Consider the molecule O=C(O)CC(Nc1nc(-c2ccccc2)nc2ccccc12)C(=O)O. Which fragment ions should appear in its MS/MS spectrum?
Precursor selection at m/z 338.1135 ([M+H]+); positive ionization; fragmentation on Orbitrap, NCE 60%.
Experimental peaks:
205.0760 = 100, 206.0838 = 7, 207.0918 = 35, 221.1075 = 40, 222.1028 = 12, 234.1026 = 63, 246.1026 = 6, 248.1182 = 58
